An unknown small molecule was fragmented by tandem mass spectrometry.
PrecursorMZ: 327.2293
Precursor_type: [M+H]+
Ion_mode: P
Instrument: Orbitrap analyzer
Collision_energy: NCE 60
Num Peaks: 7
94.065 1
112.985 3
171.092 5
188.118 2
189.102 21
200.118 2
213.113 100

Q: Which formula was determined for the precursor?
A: C18H27N6+
Q: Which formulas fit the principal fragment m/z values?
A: 213.113 C12H13N4+, 171.092 C11H11N2+
Q: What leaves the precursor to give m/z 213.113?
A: C6H14N2
Q: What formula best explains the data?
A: C18H26N6
Q: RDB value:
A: 9
Q: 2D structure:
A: CCCCN1CN=C(Nc2nc(C)c3cc(CC)ccc3n2)NC1
